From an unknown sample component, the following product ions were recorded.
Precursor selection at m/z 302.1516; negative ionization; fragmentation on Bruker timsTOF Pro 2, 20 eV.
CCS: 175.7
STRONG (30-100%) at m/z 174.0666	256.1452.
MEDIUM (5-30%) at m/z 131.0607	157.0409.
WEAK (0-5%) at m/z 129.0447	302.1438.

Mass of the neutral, [M+HCOO]- basis: 302.1516 - 44.9982 = 257.1534 Da
Formula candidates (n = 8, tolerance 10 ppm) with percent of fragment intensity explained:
C7H21ClFN7 +1.2 ppm, 94%
C15H19N3O +2.3 ppm, 100%
C10H19F4N3 +7.3 ppm, 78%
The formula C15H19N3O best accounts for the observed fragments, at +2.3 ppm and RDBE 8.
Observed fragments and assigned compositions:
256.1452 C15H18N3O-, loss of formic acid from the adduct (CH2O2)
174.0666 C9H8N3O-, loss of C7H12O2
157.0409 C9H5N2O-, loss of C7H15NO2
131.0607 C8H7N2-, loss of C8H13NO3
129.0447 C8H5N2-, loss of C8H15NO3
Cleavage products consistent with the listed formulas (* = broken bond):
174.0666 *NC(=O)NCc1cccc(C#N)c1
157.0409 *C(=O)NCc1cccc(C#N)c1
131.0607 *NCc1cccc(C#N)c1
129.0447 *NCc1cccc(C#N)c1
Final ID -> C=CCC(CC)NC(=O)NCc1cccc(C#N)c1 | C15H19N3O
